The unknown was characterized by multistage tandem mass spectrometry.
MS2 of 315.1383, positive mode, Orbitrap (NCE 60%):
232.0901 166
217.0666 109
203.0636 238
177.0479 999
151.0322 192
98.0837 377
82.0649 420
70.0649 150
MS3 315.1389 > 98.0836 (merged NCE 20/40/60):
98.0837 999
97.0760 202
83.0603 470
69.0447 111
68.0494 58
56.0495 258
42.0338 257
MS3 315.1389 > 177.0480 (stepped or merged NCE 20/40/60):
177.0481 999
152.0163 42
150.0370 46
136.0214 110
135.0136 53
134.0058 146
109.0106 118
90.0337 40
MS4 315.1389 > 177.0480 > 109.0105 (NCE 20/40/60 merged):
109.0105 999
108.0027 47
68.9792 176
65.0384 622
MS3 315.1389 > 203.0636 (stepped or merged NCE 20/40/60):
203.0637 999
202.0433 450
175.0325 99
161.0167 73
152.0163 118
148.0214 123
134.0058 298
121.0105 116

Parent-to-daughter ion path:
C15H19N6S+ -(C10H9N4S)-> C5H10N2+
C15H19N6S+ -(C6H10N4)-> C9H9N2S+
C15H19N6S+ -(C4H8N4)-> C11H11N2S+
1. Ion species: [M+H]+
2. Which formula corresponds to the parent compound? C15H18N6S
3. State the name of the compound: 3-{4-[(1-methyl-1H-1,2,4-triazol-5-yl)methyl]piperazin-1-yl}-1,2-benzothiazole
4. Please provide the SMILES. N1(c2nsc3ccccc23)CCN(Cc2ncnn2C)CC1
